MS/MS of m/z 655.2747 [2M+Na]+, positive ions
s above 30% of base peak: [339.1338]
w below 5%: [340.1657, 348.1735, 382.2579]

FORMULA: C17H20N2O4
INSTRUMENT: Bruker timsTOF Pro 2
COLLISION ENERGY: 20 eV
CCS: 241.6
